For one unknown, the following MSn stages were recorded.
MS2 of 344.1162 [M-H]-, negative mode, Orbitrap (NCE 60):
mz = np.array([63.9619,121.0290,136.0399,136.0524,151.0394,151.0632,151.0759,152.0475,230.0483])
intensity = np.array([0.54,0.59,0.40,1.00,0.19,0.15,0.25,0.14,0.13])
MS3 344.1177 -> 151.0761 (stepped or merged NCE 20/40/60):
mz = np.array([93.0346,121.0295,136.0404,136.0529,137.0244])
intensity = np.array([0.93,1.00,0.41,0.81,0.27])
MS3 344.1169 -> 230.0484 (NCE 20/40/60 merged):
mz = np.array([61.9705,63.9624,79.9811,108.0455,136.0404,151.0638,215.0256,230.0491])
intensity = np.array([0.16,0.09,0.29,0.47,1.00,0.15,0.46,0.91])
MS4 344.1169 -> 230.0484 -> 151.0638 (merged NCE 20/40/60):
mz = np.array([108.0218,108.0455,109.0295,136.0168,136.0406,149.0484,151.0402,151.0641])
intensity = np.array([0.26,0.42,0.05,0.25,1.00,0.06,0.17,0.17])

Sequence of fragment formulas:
C15H22NO6S- -(C6H11NO4S)-> C9H11O2-
C15H22NO6S- -(C6H10O2)-> C9H12NO4S-
- Write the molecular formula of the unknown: C15H23NO6S
- SMILES: COc1cc(C)c(S(=O)(=O)NC(C(=O)O)C(C)(C)C)cc1OC
- Best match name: (2S)-2-(4,5-dimethoxy-2-methylbenzenesulfonamido)-3,3-dimethylbutanoic acid
